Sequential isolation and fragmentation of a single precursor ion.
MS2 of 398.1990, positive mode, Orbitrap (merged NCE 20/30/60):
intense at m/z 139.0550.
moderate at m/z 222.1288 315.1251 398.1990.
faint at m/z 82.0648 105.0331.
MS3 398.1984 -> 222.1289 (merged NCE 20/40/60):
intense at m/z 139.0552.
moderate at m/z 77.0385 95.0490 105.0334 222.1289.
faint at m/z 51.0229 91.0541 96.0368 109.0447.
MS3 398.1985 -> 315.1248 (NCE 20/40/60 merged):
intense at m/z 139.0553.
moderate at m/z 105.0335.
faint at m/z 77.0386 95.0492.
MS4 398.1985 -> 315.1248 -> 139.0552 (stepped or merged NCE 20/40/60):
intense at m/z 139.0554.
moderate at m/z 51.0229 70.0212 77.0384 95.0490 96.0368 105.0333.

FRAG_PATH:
C21H25FN5O2+ -(C8H8N4O)-> C13H17FNO+
adduct	[M+H]+
formula	C21H24FN5O2
name	2-({1-[(3-fluoro-4-methoxyphenyl)methyl]piperidin-4-yl}oxy)-5-(1-methyl-1H-pyrazol-4-yl)pyrimidine
smiles	c1(-c2cnc(OC3CCN(Cc4ccc(OC)c(F)c4)CC3)nc2)cnn(C)c1
